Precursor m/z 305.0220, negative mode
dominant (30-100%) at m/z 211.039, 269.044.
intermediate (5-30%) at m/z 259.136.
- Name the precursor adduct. [M+Cl]-
- Formula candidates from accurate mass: C15H10O5 (-0.8 ppm), C7H12ClFN4O4 (-1.9 ppm), C10H11ClN4O3 (+2.3 ppm), C16H14S2 (-4.0 ppm), C9H16Cl2N2O3 (-4.4 ppm); 21 CHNOPSFCl formulas within 5 ppm
- Formula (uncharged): C15H10O5
- Major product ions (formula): 269.044 C15H9O5-; 211.039 C13H7O3-
- RDBE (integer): 11
- Give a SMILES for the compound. O=C(O)COc1ccc2c(=O)c3ccccc3oc2c1
- Which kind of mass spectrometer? Orbitrap ID-X
- CE: NCE 15%
